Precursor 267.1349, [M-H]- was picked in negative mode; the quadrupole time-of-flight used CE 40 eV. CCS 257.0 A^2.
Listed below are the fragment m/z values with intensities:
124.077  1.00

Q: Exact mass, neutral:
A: 268.1423
Q: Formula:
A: C13H20N2O4
Q: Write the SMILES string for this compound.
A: CC(NC(=O)c1cc(C(C)(C)C)on1)C(C)C(=O)O
Q: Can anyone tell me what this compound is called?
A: 3-[(5-tert-butyl-1,2-oxazol-3-yl)formamido]-2-methylbutanoic acid
